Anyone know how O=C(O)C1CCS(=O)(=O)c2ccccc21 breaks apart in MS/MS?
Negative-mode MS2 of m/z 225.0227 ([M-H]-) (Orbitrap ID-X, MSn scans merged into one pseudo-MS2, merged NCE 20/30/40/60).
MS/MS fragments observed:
1) mass=63.9622, height=38 [O2S-]
2) mass=78.9858, height=8 [CH3O2S-]
3) mass=115.0553, height=3 [C9H7-]
4) mass=117.0708, height=39 [C9H9-]
5) mass=181.0326, height=100 [C9H9O2S-]
